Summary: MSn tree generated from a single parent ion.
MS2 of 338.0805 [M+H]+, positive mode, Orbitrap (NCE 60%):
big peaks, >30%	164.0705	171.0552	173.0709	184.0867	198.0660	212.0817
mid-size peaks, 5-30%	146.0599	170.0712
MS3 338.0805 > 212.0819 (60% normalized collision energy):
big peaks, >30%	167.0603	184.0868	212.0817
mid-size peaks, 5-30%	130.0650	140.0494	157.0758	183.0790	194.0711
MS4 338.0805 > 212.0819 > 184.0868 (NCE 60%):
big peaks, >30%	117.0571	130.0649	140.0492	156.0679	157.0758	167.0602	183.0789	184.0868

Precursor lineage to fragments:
C14H16N3O5S+ -(C2H6O4S)-> C12H10N3O+ -(CO)-> C11H10N3+
So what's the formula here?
C14H15N3O5S
Enter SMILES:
CC(C(=O)Nc1cccc(-n2ccc(C(=O)O)n2)c1)S(C)(=O)=O
